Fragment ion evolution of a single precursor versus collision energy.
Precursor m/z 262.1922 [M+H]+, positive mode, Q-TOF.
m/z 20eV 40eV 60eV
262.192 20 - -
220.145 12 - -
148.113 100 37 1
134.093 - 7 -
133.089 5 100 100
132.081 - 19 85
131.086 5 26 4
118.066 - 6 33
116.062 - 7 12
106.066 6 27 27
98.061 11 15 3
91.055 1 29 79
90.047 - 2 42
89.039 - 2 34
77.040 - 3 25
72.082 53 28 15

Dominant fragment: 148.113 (C10H14N+) at low energy, 133.089 (C9H11N+) at high energy.
Write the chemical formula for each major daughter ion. 220.145 C12H18N3O+; 148.113 C10H14N+; 133.089 C9H11N+; 132.081 C9H10N+; 131.086 C10H11+; 118.066 C8H8N+; 116.062 C9H8+; 106.066 C7H8N+. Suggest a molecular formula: C15H23N3O. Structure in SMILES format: CC(C)Nc1cccc(CNC(=O)N2CCCC2)c1.
